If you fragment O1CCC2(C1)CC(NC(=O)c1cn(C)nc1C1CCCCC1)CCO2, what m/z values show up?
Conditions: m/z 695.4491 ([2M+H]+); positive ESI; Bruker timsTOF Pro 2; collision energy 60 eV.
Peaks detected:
191.1189	100	C11H15N2O+
348.2266	10	C19H30N3O3+
208.1449	10	C11H18N3O+
173.1090	9	C11H13N2+
CCS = 271.9
